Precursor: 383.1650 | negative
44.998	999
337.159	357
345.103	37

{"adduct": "[M+HCOO]-", "formula": "C17H26N2O3S", "fragments": "337.159 C17H25N2O3S-", "smiles": "CCN(CC)S(=O)(=O)c1ccc(C(=O)NC2CCCCC2)cc1", "instrument": "Orbitrap ID-X", "collision_energy": "NCE 20%"}
